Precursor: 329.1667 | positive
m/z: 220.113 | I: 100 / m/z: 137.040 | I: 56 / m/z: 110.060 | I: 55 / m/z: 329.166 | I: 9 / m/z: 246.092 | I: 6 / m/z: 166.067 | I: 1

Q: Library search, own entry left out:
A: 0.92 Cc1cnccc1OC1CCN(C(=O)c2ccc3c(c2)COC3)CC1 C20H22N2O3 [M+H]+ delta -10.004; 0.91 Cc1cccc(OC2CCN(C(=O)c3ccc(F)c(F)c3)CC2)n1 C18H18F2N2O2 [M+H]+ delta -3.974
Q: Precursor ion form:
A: [M+H]+
Q: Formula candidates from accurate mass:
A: C19H21FN2O2 (+2.2 ppm), C13H23F3N2O4 (-4.8 ppm), C14H24N4O3S (+7.7 ppm), C17H20F4N2 (+9.6 ppm); 42 CHNOPSFCl formulas within 10 ppm
Q: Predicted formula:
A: C19H21FN2O2
Q: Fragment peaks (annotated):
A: 220.113 C13H15FNO+, 137.040 C8H6FO+, 110.060 C6H8NO+
Q: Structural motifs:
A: amide; benzene ring; pyridine; piperidine; aryl fluoride
Q: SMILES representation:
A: c1cc(C)cc(C(=O)N2CCC(Oc3ccncc3C)CC2)c1F
Q: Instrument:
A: Bruker timsTOF Pro 2
Q: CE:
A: 20 eV
Q: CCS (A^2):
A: 186.7
